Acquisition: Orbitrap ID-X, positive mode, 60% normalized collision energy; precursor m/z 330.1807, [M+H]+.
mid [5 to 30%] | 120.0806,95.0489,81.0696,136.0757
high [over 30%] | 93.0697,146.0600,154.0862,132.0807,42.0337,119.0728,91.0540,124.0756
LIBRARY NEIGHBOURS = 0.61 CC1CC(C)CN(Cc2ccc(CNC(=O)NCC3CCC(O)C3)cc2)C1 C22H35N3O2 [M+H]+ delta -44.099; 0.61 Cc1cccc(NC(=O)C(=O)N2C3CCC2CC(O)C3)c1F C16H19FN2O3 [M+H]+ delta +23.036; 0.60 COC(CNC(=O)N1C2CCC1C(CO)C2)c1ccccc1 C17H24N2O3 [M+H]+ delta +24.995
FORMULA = C18H23N3O3
GROUPS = amide, urea, benzene ring, piperidine
SMILES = O=C(NCC(=O)N1CCc2ccccc21)N1CCC2(CCO2)CC1
